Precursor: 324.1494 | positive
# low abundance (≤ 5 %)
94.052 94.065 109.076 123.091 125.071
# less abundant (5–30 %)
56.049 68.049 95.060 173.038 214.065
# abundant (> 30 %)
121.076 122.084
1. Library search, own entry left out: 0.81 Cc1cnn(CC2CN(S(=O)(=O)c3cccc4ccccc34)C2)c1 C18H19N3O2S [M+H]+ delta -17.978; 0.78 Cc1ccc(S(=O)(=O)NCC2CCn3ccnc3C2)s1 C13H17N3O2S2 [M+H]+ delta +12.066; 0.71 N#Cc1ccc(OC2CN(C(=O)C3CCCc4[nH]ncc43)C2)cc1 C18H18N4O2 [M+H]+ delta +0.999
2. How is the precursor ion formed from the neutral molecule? [M+H]+
3. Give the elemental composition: C14H21N5O2S
4. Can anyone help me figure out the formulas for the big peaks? 173.038 C6H9N2O2S+, 122.084 C7H10N2+, 121.076 C7H9N2+, 95.060 C5H7N2+, 56.049 C3H6N+
5. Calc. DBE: 7
6. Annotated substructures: sulfonamide, pyrazole
7. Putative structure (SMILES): Cc1cnn(CC2CN(S(=O)(=O)c3c(C)nn(C)c3C)C2)c1
8. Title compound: 1,3,5-trimethyl-4-({3-[(4-methyl-1H-pyrazol-1-yl)methyl]azetidin-1-yl}sulfonyl)-1H-pyrazole
9. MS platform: Orbitrap ID-X
10. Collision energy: NCE 60
